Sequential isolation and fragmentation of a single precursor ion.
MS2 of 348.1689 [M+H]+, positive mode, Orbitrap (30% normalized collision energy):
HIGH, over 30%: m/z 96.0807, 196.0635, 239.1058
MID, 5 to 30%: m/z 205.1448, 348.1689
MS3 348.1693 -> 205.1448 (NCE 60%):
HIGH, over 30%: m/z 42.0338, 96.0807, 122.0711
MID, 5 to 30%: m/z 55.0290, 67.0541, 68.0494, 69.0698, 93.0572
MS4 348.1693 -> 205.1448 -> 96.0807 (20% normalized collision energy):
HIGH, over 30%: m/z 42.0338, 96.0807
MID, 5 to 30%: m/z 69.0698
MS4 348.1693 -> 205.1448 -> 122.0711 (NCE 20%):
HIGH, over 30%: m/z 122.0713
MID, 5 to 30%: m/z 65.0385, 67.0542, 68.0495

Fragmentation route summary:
C16H23ClN7+ -(C5H6ClN3)-> C11H17N4+ -(C5H7N3)-> C6H10N+
C16H23ClN7+ -(C5H6ClN3)-> C11H17N4+ -(C5H9N)-> C6H8N3+
FORMULA: C16H22ClN7
SMILES: CN(c1ncc(Cl)cn1)C1CCN(Cc2nnc3n2CCC3)CC1
